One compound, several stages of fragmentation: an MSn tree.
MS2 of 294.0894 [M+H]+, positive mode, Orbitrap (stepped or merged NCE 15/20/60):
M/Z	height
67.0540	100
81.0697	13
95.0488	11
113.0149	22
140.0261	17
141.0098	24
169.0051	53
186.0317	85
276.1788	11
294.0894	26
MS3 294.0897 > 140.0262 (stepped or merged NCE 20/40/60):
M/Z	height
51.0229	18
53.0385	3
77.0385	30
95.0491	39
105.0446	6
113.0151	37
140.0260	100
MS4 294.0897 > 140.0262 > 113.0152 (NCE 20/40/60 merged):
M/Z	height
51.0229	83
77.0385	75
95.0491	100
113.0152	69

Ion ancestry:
C15H17ClNO3+ -(C8H10O3)-> C7H7ClN+ -(CHN)-> C6H6Cl+
formula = C15H16ClNO3
smiles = O=C(CC1C=CCC1)NC(C(=O)O)c1ccc(Cl)cc1
